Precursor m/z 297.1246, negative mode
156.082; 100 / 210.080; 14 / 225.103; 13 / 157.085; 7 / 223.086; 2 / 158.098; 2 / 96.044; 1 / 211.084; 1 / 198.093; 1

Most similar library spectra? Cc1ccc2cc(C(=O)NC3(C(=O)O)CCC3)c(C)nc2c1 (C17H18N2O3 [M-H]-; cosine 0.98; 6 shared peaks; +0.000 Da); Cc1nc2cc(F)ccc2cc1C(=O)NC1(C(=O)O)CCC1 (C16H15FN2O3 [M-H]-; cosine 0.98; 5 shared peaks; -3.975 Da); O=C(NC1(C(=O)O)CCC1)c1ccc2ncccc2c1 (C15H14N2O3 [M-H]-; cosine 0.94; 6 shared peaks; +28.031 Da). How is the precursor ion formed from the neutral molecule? [M-H]-. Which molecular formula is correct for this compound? C17H18N2O3. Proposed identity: 1-(2,6-dimethylquinoline-3-amido)cyclobutane-1-carboxylic acid. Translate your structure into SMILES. c12cc(C)ccc1nc(C)c(C(=O)NC1(C(=O)O)CCC1)c2. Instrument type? Bruker timsTOF Pro 2. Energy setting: 40 eV. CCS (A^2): 180.6.
